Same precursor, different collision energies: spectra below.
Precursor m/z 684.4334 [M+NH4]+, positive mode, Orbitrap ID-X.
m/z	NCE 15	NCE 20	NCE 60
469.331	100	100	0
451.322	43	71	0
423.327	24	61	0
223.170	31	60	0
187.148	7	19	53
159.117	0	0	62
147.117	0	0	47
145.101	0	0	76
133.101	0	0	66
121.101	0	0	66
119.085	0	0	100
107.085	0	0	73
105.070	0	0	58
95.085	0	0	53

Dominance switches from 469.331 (C30H45O4+) to 119.085 (C9H11+) across the collision energy range.
fragments: 469.331 C30H45O4+; 451.322 C30H43O3+; 423.327 C29H43O2+; 223.170 C14H23O2+; 187.148 C14H19+; 159.117 C12H15+; 147.117 C11H15+; 145.101 C11H13+
formula: C36H58O11
class: Lipids and lipid-like molecules > Prenol lipids > Triterpenoids
smiles: O1C(CO)C(O)C(O)C(O)C1OC(=O)C12CCC(C)(C)C(O)C1C1=CCC3C4(C)CC(O)C(O)C(C)(C)C4C(O)CC3(C)C1(C)CC2
